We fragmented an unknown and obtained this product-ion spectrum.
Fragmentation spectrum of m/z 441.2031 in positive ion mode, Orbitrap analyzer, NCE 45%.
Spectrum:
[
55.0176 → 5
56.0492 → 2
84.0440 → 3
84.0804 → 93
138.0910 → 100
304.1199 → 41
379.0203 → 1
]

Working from [M+H]+: M = 441.2031 - 1.0073 = 440.1958 Da.
Taking C25H24N6O2 from the 87 candidates at 5 ppm (-0.6 ppm error, RDBE 17).
Reading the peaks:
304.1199 C17H14N5O+, loss of C8H11NO
138.0910 C8H12NO+, loss of C17H13N5O
84.0804 C5H10N+, loss of C20H15N5O2; tetrahydropyridinium (piperidine type)
55.0176 C3H3O+, loss of C22H22N6O
It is Ibrutinib, C25H24N6O2; SMILES string C1CCC(n2nc(-c3ccc(Oc4ccccc4)cc3)c3c(N)ncnc32)CN1C(=O)C=C.
Any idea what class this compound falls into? Benzene and substituted derivatives / Diphenylethers
